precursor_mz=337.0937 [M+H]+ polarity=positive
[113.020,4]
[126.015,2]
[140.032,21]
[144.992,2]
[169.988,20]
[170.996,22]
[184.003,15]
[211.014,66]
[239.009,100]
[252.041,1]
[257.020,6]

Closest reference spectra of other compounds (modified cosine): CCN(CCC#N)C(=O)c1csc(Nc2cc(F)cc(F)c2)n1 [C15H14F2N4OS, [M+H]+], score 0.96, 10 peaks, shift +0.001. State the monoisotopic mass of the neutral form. 336.0856. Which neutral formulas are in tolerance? C15H14F2N4OS (+2.3 ppm), C11H22F2O5S2 (-3.7 ppm), C18H13FN4S (+5.7 ppm), C10H20F3N2O3PS (-6.0 ppm), C12H18FN2O6P (-6.6 ppm); 94 CHNOPSFCl formulas within 10 ppm. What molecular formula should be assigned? C15H14F2N4OS. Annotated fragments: 257.020 C13H6FN2OS+, 239.009 C10H5F2N2OS+, 211.014 C9H5F2N2S+, 113.020 C6H3F2+. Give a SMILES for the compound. CC(CC#N)N(C)C(=O)c1csc(Nc2cc(F)cc(F)c2)n1. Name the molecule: N-(1-cyanopropan-2-yl)-2-[(3,5-difluorophenyl)amino]-N-methyl-1,3-thiazole-4-carboxamide. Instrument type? Bruker timsTOF Pro 2. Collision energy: 40 eV. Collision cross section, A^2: 175.8.
